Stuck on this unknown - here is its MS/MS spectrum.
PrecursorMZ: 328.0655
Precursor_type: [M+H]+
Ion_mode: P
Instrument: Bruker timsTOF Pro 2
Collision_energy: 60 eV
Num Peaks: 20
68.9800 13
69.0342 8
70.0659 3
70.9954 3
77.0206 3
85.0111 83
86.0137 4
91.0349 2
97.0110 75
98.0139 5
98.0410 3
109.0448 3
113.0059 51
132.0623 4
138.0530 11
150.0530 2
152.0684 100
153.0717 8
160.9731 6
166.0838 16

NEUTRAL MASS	327.0575
PRECURSOR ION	C12H17F3NO2S2+
FRAGMENTS	166.0838 C7H11F3N+, 160.9731 C5H5O2S2+, 152.0684 C6H9F3N+, 138.0530 C5H7F3N+, 132.0623 C6H8F2N+, 97.0110 C5H5S+, 85.0111 C4H5S+
FORMULA	C12H16F3NO2S2
RDBE	4
GROUPS	sulfonamide; piperidine; thiophene; trifluoromethyl
SMILES	Cc1csc(S(=O)(=O)N2CC(C(F)(F)F)CCC2C)c1
